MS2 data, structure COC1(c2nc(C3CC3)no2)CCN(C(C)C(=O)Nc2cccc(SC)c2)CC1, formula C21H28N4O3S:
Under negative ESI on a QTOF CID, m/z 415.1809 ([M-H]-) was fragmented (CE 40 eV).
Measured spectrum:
strong (>30%): 138.0376
medium (5-30%): 123.0138 150.0012
weak (<5%): 125.0351 133.0768 178.0321 218.1317 221.0743 235.0903 305.1347
Collision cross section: 202.2
